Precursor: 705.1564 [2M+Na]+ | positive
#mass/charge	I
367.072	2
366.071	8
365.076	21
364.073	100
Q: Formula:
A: C17H15N3O3S
Q: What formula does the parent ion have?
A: C34H30N6NaO6S2+
Q: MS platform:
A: Bruker timsTOF Pro 2
Q: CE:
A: 40 eV
Q: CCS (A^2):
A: 262.0
